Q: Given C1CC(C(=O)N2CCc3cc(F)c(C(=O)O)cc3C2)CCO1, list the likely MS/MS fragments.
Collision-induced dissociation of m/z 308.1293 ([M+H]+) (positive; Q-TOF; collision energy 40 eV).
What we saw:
          MZ           RA
=========================
     85.0654           13
    115.0546           37
    130.0653           21
    133.0450           10
    135.0607           50
    158.0605           14
    160.0560          100
    167.0509           12
    178.0667           32
    179.0502           16
    194.0615           18
    196.0771           46
    222.0563           35
    290.1191           42
    308.1294           10
Collision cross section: 173.6
